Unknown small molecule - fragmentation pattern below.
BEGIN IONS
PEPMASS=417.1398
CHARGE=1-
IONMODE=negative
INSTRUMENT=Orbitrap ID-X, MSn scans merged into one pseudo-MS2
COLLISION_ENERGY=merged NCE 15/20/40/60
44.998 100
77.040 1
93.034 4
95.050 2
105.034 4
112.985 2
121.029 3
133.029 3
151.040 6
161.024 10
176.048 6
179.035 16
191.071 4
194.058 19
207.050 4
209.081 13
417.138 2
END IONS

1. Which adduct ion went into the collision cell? [M+HCOO]-
2. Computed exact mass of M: 372.1420
3. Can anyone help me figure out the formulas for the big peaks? 194.058 C10H10O4-, 179.035 C9H7O4-, 44.998 CHO2-
4. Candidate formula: C17H24O9
5. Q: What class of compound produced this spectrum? Organooxygen compounds / Carbohydrates and carbohydrate conjugates
6. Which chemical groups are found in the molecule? alcohol, methoxy, glycoside, benzene ring
7. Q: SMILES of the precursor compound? COc1cc(C=CCO)cc(OC)c1OC1OC(CO)C(O)C(O)C1O
8. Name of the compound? Syringin
9. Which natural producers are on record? Eleutherococcus senticosus, Viscum album, Magnolia obovata, among others
